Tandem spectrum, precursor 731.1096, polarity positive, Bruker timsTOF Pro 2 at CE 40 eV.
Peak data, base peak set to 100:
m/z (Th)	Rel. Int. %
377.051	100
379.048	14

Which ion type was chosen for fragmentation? [2M+Na]+
So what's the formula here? C17H14N4OS2
